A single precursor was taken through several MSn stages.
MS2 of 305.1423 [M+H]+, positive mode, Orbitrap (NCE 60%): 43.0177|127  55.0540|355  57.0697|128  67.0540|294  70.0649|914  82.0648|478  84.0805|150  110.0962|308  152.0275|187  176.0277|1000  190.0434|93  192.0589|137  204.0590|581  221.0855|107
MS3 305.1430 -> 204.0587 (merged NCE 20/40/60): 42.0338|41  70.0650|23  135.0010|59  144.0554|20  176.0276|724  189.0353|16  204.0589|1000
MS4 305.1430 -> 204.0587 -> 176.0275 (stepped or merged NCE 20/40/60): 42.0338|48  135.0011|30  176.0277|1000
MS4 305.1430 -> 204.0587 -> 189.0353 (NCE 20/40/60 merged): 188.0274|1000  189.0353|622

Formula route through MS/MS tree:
C15H21N4OS+ -(C5H11NO)-> C10H10N3S+ -(C2H4)-> C8H6N3S+
C15H21N4OS+ -(C5H11NO)-> C10H10N3S+ -(CH3)-> C9H7N3S+
Formula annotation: C15H20N4OS. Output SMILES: c1nc(NC2CCN(C3CCOCC3)C2)c2sccc2n1. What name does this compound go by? 1-(oxan-4-yl)-N-{thieno[3,2-d]pyrimidin-4-yl}pyrrolidin-3-amine.
